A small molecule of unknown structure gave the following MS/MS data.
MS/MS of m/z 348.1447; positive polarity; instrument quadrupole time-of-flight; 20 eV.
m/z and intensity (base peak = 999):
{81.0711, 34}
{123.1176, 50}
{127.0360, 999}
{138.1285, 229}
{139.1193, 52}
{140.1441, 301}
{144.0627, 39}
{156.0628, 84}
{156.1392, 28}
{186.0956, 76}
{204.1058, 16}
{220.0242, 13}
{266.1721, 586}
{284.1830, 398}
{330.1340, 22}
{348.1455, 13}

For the [M+H]+ case the neutral comes to 348.1447 - 1.0073 = 347.1374 Da.
10 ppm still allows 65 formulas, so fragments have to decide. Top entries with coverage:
C16H23F2NO3S +2.2 ppm, 97%
C10H25N3O8S +3.4 ppm, 84%
C14H20F3N5S -5.0 ppm, 79%
Most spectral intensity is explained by C16H23F2NO3S; it sits at +2.2 ppm with RDBE 5.
Diagnostic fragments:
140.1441 C9H18N+, loss of C7H6F2O3S
138.1285 C9H16N+, loss of C7H8F2O3S
127.0360 C7H5F2+, loss of C9H19NO3S
123.1176 C9H15+, loss of C7H9F2NO3S
81.0711 C6H9+, loss of C10H15F2NO3S
Fragments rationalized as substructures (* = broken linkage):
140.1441 *CCC1(CN*)CCCCC1
138.1285 *CCC1(CN*)CCCCC1
127.0360 *Cc1c(F)cccc1F
123.1176 *CCC1(C*)CCCCC1
Record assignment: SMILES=O=S(=O)(Cc1c(F)cccc1F)NCC1(CCO)CCCCC1; formula=C16H23F2NO3S
Isomeric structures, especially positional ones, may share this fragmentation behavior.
